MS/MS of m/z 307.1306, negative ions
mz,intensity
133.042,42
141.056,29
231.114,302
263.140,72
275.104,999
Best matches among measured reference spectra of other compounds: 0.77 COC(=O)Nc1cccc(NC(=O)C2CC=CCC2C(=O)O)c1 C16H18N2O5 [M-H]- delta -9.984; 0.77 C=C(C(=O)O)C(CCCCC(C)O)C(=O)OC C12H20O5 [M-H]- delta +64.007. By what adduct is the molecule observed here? [M-H]-. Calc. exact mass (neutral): 308.1372. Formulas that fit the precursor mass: C21H18F2 (+0.7 ppm), C15H20N2O5 (+2.1 ppm), C14H25ClO5 (-3.8 ppm); 31 CHNOPSFCl formulas within 10 ppm. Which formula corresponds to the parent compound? C15H20N2O5. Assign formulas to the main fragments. 275.104 C14H15N2O4-; 263.140 C14H19N2O3-; 231.114 C13H15N2O2-. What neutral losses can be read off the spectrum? CH4O (methanol) to 275.104; CO2 (carbon dioxide) to 263.140. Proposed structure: C(C)(C)(CC(=O)O)CC(=O)Nc1ccc(NC(=O)OC)cc1. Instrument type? Bruker timsTOF Pro 2. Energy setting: 20 eV. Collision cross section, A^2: 179.5.
